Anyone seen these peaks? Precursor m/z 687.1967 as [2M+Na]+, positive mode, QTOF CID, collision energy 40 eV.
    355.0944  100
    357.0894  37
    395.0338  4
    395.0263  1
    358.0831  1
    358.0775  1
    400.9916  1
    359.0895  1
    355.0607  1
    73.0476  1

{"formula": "C16H17ClN4O2"}
